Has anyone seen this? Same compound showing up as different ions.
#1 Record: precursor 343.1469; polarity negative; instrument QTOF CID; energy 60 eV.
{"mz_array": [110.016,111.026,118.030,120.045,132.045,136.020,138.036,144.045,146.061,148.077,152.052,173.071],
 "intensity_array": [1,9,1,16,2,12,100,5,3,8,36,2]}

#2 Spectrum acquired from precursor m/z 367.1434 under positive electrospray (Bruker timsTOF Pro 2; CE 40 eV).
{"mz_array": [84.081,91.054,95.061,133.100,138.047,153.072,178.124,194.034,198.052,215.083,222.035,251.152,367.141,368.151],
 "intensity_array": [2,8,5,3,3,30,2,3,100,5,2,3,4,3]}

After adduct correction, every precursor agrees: 344.1542 from 343.1469 as [M-H]-; 344.1542 from 367.1434 as [M+Na]+.
Formula	C19H21FN2O3
Fragments	from the [M-H]- precursor, 152.052 C8H7FNO-; 148.077 C9H10NO-; 144.045 C9H6NO-; 120.045 C7H6NO-; 111.026 C6H4FO-
Smiles	COc1ccc(C(C)NC(=O)c2cc3c([nH]c2=O)CCCC3)cc1F
